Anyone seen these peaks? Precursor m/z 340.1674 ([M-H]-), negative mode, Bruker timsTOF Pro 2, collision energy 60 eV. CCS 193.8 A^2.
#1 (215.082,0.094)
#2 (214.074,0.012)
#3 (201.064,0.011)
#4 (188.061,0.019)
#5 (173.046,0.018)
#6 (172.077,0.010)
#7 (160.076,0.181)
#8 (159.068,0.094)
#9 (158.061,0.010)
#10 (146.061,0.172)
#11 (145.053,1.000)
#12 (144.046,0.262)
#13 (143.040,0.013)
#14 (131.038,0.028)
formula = C19H23N3O3
fragments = 215.082 C12H11N2O2-, 160.076 C10H10NO-, 159.068 C10H9NO-, 145.053 C9H7NO-, 144.046 C9H6NO-
smiles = CC1(C)C(=O)Nc2cc(C(=O)NC3CCC(=O)NC3C3CC3)ccc21
name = N-[(2S,3R)-2-cyclopropyl-6-oxopiperidin-3-yl]-3,3-dimethyl-2-oxo-2,3-dihydro-1H-indole-6-carboxamide
